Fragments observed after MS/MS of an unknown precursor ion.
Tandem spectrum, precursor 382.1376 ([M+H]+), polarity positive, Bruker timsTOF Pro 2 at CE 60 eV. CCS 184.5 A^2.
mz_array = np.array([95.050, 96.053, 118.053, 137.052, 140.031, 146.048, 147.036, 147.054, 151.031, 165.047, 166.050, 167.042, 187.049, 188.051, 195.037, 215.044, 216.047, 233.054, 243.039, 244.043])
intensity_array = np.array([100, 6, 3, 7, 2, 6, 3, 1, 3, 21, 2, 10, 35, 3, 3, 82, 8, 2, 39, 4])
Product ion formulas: 243.039 C10H6F3N2O2+; 215.044 C9H6F3N2O+; 187.049 C8H6F3N2+; 146.048 C8H6N2O+. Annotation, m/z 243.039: C10H6F3N2O2+. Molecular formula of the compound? C18H18F3N3O3. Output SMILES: CCN(Cc1occc1C)C(=O)c1ccc2[nH]c(=O)n(CC(F)(F)F)c2c1.
